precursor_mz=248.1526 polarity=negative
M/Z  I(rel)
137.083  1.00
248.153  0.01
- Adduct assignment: [M-H]-
- Possible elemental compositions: C9H20FN5O2 (-0.9 ppm), C10H24N3O2P (-3.0 ppm), C11H24ClN3O (-3.7 ppm), C12H19N5O (+3.7 ppm), C12H27NS2 (+5.6 ppm); 7 CHNOPSFCl formulas within 10 ppm
- Elemental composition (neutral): C12H19N5O
- Give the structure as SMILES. C1CC1c1n[nH]c(CNC(=O)NC2CC2(C)C)n1
- Instrument: Bruker timsTOF Pro 2
- Which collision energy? 20 eV
- Collision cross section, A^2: 162.4
